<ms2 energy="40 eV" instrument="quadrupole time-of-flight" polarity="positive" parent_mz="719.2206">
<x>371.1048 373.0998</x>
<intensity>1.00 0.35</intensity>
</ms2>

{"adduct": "[2M+Na]+", "formula": "C17H18ClFN4O"}
